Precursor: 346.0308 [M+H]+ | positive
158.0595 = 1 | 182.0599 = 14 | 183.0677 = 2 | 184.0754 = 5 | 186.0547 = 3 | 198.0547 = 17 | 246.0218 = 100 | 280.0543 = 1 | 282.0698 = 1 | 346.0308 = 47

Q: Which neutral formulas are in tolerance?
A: C12H7ClF3N5O2 (-1.5 ppm), C15H11N3O3S2 (-1.9 ppm), C11H11ClF3NO6 (+2.4 ppm), C8H13F5NO4PS (+3.5 ppm), C9H7F4N3O7 (+4.4 ppm); 60 CHNOPSFCl formulas within 5 ppm
Q: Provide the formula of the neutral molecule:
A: C15H11N3O3S2
Q: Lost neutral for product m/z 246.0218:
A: C3H4N2S
Q: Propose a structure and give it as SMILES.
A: CN1C(=O)c2cccc3c(S(=O)(=O)Nc4nccs4)ccc1c23
Q: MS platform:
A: Orbitrap ID-X
Q: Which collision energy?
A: 20% (normalized)
